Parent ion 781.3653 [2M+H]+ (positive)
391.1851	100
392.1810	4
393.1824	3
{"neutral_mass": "390.1780", "formula": "C19H21F3N6", "instrument": "Bruker timsTOF Pro 2", "collision_energy": "20 eV", "ccs": "256.9"}
